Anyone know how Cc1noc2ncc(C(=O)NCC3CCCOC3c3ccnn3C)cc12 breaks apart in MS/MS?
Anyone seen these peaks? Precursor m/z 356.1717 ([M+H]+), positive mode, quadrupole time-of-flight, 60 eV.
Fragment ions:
less abundant [5-30%]: 77.039 [C6H5+] 78.034 [C5H4N+] 80.050 [C5H6N+] 93.058 [C6H7N+] 105.045 [C6H5N2+] 106.029 [C6H4NO+] 106.065 [C7H8N+] 108.081 [C7H10N+] 119.063 [C7H7N2+] 133.077 [C8H9N2+] 135.092 [C8H11N2+]. abundant [above 30% of base peak]: 94.065 [C6H8N+] 95.061 [C5H7N2+] 121.076 [C7H9N2+] 122.084 [C7H10N2+] 133.040 [C7H5N2O+] 134.024 161.035 [C8H5N2O2+] 167.119 [C9H15N2O+].
CCS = 190.4
